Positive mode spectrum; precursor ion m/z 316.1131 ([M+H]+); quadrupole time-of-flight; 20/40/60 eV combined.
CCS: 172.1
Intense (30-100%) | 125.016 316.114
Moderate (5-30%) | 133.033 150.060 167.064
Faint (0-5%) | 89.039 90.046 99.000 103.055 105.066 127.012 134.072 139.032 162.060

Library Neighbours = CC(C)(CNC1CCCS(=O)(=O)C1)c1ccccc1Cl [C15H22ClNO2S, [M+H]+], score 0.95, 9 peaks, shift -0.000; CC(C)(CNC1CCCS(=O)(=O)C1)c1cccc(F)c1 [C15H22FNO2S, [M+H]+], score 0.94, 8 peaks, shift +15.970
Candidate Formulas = C15H22ClNO2S (-0.5 ppm), C9H17F3N5O2P (-4.4 ppm), C11H15F2N7S (-6.2 ppm); 49 CHNOPSFCl formulas within 10 ppm
Formula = C15H22ClNO2S
Smiles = CC(C)(CNC1CCCS(=O)(=O)C1)c1cccc(Cl)c1
